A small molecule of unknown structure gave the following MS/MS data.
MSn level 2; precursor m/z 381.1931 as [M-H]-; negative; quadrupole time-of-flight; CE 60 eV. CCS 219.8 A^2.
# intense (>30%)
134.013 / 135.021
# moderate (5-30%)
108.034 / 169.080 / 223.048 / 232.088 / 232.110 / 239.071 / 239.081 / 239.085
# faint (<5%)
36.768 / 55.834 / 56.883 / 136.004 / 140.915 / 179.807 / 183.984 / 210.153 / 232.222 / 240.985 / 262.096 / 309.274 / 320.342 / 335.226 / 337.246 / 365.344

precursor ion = C21H25N4O3-
formula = C21H26N4O3
rdbe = 11
smiles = Cc1ccc(Oc2ccc(NC(=O)N3CCN4CCOCC4C3)cn2)cc1C
name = N-[6-(3,4-dimethylphenoxy)pyridin-3-yl]-octahydropyrazino[2,1-c][1,4]oxazine-8-carboxamide
